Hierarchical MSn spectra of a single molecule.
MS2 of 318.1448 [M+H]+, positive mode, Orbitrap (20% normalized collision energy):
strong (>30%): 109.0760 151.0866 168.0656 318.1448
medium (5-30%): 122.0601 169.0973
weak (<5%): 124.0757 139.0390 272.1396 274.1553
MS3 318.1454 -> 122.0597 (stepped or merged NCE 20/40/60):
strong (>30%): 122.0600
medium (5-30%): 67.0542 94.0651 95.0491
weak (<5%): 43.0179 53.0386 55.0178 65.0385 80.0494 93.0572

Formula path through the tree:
C16H20N3O4+ -(C9H12N2O3)-> C7H8NO+
Formula	C16H19N3O4
Smiles	Cc1nn(C)cc1CCC(=O)N1CCc2occc2C1C(=O)O
